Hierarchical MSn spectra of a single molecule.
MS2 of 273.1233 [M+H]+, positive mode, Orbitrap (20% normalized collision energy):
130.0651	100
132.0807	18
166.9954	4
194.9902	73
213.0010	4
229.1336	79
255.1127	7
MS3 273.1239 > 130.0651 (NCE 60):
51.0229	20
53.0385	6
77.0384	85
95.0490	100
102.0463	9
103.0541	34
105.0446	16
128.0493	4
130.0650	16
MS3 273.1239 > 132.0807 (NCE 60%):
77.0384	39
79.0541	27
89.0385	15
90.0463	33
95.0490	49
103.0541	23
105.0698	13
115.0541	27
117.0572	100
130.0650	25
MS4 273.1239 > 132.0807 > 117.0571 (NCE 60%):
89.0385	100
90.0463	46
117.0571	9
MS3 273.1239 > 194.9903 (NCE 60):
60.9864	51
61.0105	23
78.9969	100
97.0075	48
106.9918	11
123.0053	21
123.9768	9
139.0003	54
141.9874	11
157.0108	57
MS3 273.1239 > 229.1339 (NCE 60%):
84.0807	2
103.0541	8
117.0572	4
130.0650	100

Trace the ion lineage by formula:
C15H17N2O3+ -(C6H9NO3)-> C9H8N+
C15H17N2O3+ -(C6H7NO3)-> C9H10N+ -(CH3)-> C8H7N+
C15H17N2O3+ -(CO2)-> C14H17N2O+
Formula	C15H16N2O3
Smiles	O=C(O)c1cn(CC(=O)N2CCCC2)c2ccccc12
